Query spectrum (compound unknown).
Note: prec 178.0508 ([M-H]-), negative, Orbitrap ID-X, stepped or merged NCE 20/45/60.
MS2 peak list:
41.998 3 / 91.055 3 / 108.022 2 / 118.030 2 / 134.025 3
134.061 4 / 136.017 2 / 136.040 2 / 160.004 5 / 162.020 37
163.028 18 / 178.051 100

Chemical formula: C9H9NO3. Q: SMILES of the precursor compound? N1C(=O)c2cc(O)cc(O)c2C1C.
